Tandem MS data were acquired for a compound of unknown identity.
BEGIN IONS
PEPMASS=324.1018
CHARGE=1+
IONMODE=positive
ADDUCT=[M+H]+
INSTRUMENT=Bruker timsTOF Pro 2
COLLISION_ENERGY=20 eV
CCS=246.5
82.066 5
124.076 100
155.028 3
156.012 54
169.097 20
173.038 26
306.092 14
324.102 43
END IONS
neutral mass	323.0940
precursor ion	C14H18N3O4S+
fragments	306.092 C14H16N3O3S+; 169.097 C8H13N2O2+; 156.012 C6H6NO2S+; 155.028 C6H7N2OS+; 124.076 C7H10NO+; 82.066 C5H8N+
neutral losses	H2O (water) to 306.092
formula	C14H17N3O4S
rdbe	8
groups	carboxylic acid, amide, thiazole
smiles	Cc1noc(C)c1C(C)C(=O)NC(C)c1ncc(C(=O)O)s1
